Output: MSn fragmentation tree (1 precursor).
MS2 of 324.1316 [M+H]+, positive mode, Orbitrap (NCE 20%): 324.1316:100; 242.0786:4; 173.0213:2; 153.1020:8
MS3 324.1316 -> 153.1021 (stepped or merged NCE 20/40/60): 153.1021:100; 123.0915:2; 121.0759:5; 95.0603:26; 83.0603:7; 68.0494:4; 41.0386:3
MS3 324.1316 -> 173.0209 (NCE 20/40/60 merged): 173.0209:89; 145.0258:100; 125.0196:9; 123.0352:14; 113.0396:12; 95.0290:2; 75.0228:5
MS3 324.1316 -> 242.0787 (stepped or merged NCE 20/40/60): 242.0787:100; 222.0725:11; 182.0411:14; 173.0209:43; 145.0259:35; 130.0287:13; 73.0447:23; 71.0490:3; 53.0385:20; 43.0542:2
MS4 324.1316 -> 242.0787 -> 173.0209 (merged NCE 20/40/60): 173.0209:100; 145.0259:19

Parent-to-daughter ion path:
C16H17F3N3O+ -(C8H13N3)-> C8H4F3O+
C16H17F3N3O+ -(C4H6N2)-> C12H11F3NO+ -(C4H7N)-> C8H4F3O+
formula	C16H16F3N3O
name	4-methyl-1-({1-[2-(trifluoromethyl)benzoyl]azetidin-3-yl}methyl)-1H-pyrazole
smiles	Cc1cnn(CC2CN(C(=O)c3ccccc3C(F)(F)F)C2)c1
